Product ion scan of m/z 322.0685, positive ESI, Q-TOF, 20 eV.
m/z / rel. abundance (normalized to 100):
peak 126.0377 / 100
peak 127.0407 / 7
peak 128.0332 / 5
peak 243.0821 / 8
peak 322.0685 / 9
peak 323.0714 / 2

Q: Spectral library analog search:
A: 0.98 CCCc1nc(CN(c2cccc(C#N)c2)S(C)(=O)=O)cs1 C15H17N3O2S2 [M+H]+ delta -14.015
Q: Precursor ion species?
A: [M+H]+
Q: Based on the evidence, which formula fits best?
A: C14H15N3O2S2
Q: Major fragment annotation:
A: 243.0821 C13H13N3S+; 126.0377 C6H8NS+
Q: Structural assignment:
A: CCc1nc(CN(c2ccc(C#N)cc2)S(C)(=O)=O)cs1
